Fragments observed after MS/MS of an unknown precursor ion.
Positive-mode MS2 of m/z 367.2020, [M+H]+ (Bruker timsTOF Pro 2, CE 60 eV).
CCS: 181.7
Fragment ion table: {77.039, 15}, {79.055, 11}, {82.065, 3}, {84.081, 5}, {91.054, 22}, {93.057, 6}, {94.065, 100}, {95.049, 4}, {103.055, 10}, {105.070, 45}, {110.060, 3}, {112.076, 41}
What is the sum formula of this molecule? C22H26N2O3
Any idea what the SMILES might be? O=C(NCc1cccc(COCc2ccccc2)c1)C1CC2OCCC2N1
